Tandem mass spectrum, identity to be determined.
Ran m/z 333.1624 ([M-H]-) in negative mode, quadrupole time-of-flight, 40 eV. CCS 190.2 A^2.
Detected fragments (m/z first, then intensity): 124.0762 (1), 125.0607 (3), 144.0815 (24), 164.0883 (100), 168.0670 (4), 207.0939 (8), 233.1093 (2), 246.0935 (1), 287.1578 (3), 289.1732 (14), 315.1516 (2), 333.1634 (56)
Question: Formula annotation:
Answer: C18H23FN2O3
Question: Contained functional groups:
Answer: carboxylic acid; amide; aniline nitrogen; benzene ring; pyrrolidine; aryl fluoride
Question: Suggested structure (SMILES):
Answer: O=C(NC1CCC(C(=O)O)CC1)c1ccc(N2CCCC2)c(F)c1
